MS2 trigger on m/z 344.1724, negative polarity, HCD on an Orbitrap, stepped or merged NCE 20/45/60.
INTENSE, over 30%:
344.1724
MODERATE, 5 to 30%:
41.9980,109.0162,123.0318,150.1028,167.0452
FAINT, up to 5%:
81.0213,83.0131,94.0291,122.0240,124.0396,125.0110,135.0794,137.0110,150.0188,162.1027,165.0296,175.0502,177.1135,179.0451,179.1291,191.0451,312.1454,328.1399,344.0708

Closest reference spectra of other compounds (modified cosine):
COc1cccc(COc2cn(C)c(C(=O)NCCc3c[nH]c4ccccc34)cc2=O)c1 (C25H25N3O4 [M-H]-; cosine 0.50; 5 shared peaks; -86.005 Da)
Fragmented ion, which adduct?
[M-H]-
Formula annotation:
C17H23N5O3
Which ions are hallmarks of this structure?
41.9980 = cyanate
Structure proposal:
CCc1nc(C2CCN(C(=O)c3ccc(OC)nc3OC)CC2)n[nH]1
Name:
3-[4-(5-ETHYL-4H-1,2,4-TRIAZOL-3-YL)PIPERIDINE-1-CARBONYL]-2,6-DIMETHOXYPYRIDINE
